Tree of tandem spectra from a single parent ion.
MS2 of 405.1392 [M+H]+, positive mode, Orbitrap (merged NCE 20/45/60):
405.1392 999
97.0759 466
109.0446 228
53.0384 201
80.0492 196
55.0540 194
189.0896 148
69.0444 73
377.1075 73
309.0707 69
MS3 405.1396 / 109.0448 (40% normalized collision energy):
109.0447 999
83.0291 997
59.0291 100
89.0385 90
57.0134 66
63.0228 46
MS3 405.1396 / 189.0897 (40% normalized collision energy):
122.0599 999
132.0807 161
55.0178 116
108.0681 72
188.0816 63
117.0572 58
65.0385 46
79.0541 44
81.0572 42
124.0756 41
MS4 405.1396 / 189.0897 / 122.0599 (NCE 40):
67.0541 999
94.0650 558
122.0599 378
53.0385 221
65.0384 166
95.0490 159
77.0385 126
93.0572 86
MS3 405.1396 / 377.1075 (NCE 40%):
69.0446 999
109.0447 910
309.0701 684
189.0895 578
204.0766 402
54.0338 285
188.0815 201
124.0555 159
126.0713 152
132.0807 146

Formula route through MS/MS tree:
C19H22FN4O3S+, minus C12H16N4O3S gives C7H6F+
C19H22FN4O3S+, minus C9H11FNO2S gives C10H11N3O+
C19H22FN4O3S+, minus C2H4 gives C17H18FN4O3S+
FORMULA: C19H21FN4O3S
NAME: 5-(5-CYCLOBUTYL-1,3,4-OXADIAZOL-2-YL)-N-[(2-FLUOROPHENYL)METHYL]-2,4-DIMETHYL-1H-PYRROLE-3-SULFONAMIDE
SMILES: c1ccc(F)c(CNS(=O)(=O)c2c(C)[nH]c(-c3nnc(C4CCC4)o3)c2C)c1
